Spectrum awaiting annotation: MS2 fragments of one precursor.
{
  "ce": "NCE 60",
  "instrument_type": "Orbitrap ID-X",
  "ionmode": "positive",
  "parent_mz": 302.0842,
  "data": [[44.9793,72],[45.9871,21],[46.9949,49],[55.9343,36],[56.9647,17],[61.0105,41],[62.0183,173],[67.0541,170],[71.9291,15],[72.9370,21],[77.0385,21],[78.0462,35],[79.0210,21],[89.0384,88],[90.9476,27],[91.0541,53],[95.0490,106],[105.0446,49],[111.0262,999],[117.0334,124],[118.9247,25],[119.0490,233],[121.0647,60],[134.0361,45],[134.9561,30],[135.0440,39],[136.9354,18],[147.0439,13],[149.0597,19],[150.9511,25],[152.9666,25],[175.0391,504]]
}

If [M+H]+ is correct, the neutral compound is 302.0842 - 1.0073 = 301.0769 Da.
Filtering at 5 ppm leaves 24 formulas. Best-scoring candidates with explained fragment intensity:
C16H15NO3S -1.1 ppm, 91%
C7H17FN5O3PS -1.5 ppm, 88%
C10H16N5O2PS +2.3 ppm, 78%
C13H16FNO4S -4.9 ppm, 91%
Tied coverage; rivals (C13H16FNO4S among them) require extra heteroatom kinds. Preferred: C16H15NO3S, -1.1 ppm, RDBE 10.
Interpretation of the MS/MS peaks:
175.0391 C10H7O3+, loss of C6H9NS
135.0440 C8H7O2+, loss of C8H9NOS
134.0361 C8H6O2+, loss of C8H10NOS
121.0647 C8H9O+, loss of C8H7NO2S
119.0490 C8H7O+, loss of C8H9NO2S
117.0334 C8H5O+, loss of C8H11NO2S
111.0262 C6H7S+, loss of C10H9NO3
91.0541 C7H7+, loss of C9H9NO3S
89.0384 C7H5+, loss of C9H11NO3S
Matched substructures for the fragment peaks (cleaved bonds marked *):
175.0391 *C(=O)c1cc2cccc(OC)c2o1
135.0440 *Oc1cccc2cc(*)oc12
134.0361 *Oc1cccc2cc(*)oc12
119.0490 *c1cc2cccc(*)c2o1
Identified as COc1cccc2cc(C(=O)NCCc3ccsc3)oc12 (molecular formula C16H15NO3S).
